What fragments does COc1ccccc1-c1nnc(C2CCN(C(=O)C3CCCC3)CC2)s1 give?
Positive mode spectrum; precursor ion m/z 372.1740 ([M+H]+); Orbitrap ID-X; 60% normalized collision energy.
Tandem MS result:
HIGH [30-100%]: 69.070,82.065,276.116 | MID [5-30%]: 80.049,84.080,109.076,110.060,126.037,151.021,193.043,244.066,259.090 | LOW [0-5%]: 41.039,94.065,205.043,274.101
